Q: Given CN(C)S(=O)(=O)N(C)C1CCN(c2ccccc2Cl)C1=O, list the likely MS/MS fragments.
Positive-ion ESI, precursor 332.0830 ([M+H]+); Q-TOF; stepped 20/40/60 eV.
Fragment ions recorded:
above 30% of base peak: [287.0258]
5-30%: [70.0656 140.0266 223.0634 259.0301 332.0833]
Collision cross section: 167.1
